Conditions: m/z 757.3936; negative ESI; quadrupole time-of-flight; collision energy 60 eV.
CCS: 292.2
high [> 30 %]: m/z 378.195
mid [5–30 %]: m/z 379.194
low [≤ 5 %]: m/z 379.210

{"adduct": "[2M-H]-", "neutral_mass": "379.2008", "formula": "C21H25N5O2", "fragments": "378.195 C21H24N5O2-", "rdbe": "12"}
